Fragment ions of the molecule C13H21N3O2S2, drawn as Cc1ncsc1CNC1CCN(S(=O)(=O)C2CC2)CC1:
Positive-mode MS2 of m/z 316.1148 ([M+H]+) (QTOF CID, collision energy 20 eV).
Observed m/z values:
**high, > 30 %** 112.0219 [C5H6NS+]
**mid, 5–30 %** 114.0177, 205.1013 [C8H17N2O2S+], 316.1150 [C13H22N3O2S2+]
**low, ≤ 5 %** 191.0822, 192.0865
Ion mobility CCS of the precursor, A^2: 169.3
